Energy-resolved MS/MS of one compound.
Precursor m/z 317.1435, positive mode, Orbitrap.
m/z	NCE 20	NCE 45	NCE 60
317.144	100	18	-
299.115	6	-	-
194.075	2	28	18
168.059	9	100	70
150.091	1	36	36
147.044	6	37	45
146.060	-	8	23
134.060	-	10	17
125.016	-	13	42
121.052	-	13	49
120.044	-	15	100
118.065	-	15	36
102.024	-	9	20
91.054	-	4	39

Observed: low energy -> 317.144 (C16H21N4OS+) base peak; high energy -> 120.044 (C7H6NO+) base peak.
- Which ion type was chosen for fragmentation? [M+H]+
- So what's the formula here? C16H20N4OS
- Deduced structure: COc1ccccc1N1CCN(c2nnc(C3CC3)s2)CC1
- Structure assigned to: 1-(5-cyclopropyl-1,3,4-thiadiazol-2-yl)-4-(2-methoxyphenyl)piperazine
